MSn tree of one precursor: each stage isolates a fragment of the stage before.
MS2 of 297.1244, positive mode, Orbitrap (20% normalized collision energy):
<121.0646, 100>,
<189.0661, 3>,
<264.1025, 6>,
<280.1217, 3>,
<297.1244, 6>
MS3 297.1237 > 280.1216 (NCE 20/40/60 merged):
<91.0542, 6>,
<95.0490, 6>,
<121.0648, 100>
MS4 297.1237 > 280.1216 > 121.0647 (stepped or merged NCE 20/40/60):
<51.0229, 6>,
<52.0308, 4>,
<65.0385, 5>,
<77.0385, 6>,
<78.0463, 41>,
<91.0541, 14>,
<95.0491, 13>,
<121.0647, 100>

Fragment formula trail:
C17H17N2O3+ -(HO)-> C17H16N2O2+ -(C9H7N2O)-> C8H9O+
ADDUCT	[M+H]+
FORMULA	C17H16N2O3
CLASS	Organoheterocyclic compounds > Indoles and derivatives > Indolecarboxylic acids and derivatives
SMILES	COc1ccc(Cn2ccc3ccc(C(=O)NO)cc32)cc1
